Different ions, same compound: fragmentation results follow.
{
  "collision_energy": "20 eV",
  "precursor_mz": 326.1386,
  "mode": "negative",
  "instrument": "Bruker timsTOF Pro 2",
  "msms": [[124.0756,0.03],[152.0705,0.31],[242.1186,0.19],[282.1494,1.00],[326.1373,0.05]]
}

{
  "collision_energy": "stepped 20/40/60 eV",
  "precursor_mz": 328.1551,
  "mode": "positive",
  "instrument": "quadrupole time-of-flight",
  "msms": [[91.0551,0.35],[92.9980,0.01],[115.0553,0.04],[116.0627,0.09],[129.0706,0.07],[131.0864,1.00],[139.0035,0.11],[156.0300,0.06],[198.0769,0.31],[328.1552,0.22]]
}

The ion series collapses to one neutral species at 327.1459 from 326.1386 as [M-H]-, 327.1478 from 328.1551 as [M+H]+.
1. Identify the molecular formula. C19H21NO4
2. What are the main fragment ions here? from the [M-H]- precursor, 282.1494 C18H20NO2-, 242.1186 C15H16NO2-, 152.0705 C8H10NO2-, 124.0756 C7H10NO-
3. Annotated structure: CCCN(C(=O)c1cc(C(=O)O)co1)C1CCc2ccccc2C1
